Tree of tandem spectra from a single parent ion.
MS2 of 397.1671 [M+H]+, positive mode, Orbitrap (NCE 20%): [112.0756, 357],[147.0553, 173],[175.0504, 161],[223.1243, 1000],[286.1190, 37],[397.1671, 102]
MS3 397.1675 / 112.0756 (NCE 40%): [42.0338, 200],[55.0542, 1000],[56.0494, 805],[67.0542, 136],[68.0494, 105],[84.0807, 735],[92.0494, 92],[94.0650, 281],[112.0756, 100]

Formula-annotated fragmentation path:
C21H22FN4O3+, minus C15H12FN3O2 gives C6H10NO+
{"formula": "C21H21FN4O3", "smiles": "O=C(Nc1cccc(F)c1)C1CCN(C(=O)Cn2c(=O)[nH]c3ccccc32)CC1"}
